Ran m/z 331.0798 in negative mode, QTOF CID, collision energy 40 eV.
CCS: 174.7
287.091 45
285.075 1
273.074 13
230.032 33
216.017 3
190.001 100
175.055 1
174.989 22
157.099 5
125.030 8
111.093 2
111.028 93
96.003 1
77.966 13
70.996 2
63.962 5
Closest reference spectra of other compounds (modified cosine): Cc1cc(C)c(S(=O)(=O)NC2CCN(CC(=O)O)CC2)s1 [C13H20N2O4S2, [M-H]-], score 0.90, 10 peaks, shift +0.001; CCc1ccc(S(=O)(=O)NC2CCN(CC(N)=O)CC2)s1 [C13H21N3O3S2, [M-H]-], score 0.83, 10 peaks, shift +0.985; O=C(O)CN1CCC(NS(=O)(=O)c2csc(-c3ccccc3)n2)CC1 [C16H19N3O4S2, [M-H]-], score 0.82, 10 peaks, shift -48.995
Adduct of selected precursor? [M-H]-
Formula: C13H20N2O4S2
Fragmentation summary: 287.091 C12H19N2O2S2-, 273.074 C11H17N2O2S2-, 230.032 C9H12NO2S2-, 190.001 C6H8NO2S2-, 174.989 C6H7O2S2-, 157.099 C7H13N2O2-, 111.028 C6H7S-, 77.966 NO2S-
Which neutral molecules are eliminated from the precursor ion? CO2 (carbon dioxide) to 287.091
Translate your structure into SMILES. Cc1cc(S(=O)(=O)NC2CCN(CC(=O)O)CC2)sc1C
